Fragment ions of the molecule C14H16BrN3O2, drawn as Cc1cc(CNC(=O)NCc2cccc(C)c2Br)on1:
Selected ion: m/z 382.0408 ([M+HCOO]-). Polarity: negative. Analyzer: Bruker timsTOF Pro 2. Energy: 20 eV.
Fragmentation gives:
78.9191/100 (Br-),336.0363/46 (C14H15BrN3O2-),94.0287/10 (C5H4NO-)
